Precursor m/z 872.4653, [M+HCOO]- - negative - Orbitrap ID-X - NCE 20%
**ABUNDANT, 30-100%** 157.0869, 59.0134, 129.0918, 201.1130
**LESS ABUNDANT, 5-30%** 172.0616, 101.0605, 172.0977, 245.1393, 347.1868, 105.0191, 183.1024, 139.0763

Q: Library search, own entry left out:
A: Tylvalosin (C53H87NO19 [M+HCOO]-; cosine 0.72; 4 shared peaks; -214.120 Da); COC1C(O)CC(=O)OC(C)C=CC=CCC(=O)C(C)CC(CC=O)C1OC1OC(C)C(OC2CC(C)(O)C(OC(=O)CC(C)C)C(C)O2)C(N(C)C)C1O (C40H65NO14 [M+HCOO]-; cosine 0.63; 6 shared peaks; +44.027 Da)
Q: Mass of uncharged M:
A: 827.4667
Q: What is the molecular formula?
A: C42H69NO15
Q: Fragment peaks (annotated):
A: 201.1130 C10H17O4-, 157.0869 C8H13O3-, 129.0918 C7H13O2-, 101.0605 C5H9O2-, 59.0134 C2H3O2-
Q: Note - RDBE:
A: 9
Q: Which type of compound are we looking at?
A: Organic oxygen compounds > Organooxygen compounds > Carbohydrates and carbohydrate conjugates
Q: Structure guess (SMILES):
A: COC1C(OC(C)=O)CC(=O)OC(C)CC=CC=CC(O)C(C)CC(CC=O)C1OC1OC(C)C(OC2CC(C)(O)C(OC(=O)CC(C)C)C(C)O2)C(N(C)C)C1O
Q: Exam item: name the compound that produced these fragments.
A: josamycin
